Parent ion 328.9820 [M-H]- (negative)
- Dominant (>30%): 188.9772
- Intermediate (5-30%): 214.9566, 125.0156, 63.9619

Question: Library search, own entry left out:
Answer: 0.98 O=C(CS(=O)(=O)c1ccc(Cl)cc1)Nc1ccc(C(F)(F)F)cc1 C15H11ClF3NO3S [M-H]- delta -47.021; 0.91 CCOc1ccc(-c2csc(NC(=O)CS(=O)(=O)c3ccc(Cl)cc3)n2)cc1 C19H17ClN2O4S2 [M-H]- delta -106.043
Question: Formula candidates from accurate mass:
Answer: C12H11ClN2O3S2 (-2.1 ppm), C9H5F2N6O2PS (-2.3 ppm), C12H5ClF6O2 (+3.2 ppm); 59 CHNOPSFCl formulas within 5 ppm
Question: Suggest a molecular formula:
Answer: C12H11ClN2O3S2
Question: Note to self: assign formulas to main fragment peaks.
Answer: 214.9566 C8H4ClO3S-, 63.9619 O2S-
Question: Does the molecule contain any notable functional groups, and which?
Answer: amide; sulfone; benzene ring; thiazole; aryl chloride
Question: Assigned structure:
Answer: Cc1csc(NC(=O)CS(=O)(=O)c2ccc(Cl)cc2)n1
Question: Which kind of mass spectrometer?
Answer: Orbitrap ID-X
Question: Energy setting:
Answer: 30% (normalized)
